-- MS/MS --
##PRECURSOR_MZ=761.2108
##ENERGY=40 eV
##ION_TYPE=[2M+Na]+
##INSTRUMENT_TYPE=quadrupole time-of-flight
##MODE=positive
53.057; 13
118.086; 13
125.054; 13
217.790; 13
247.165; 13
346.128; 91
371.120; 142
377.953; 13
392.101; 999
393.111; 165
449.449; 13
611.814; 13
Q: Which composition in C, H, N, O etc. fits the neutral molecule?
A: C17H18F3N3OS
Q: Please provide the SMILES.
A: CC1C(=O)NCCCN1Cc1csc(-c2ccc(C(F)(F)F)cc2)n1
